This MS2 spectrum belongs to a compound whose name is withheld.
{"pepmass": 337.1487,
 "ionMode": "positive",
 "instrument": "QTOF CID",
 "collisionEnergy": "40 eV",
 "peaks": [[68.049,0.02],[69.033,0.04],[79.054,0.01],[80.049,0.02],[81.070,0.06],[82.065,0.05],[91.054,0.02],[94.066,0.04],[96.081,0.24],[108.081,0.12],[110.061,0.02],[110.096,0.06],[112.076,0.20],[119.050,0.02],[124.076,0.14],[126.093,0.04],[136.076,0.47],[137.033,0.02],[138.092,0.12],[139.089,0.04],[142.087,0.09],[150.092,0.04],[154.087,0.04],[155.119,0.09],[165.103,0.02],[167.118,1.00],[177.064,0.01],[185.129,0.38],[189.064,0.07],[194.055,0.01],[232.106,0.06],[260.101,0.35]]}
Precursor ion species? [M+H]+
Uncharged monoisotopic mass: 336.1409
Molecular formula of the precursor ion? C13H20F3N4O3+
Any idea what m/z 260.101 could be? C11H13F3N3O+
Composition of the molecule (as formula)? C13H19F3N4O3
Substructure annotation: amide, alcohol, tertiary amine, piperidine, trifluoromethyl
Assigned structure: CNC(=O)CC1(O)CCCN(Cc2nc(CC(F)(F)F)no2)C1
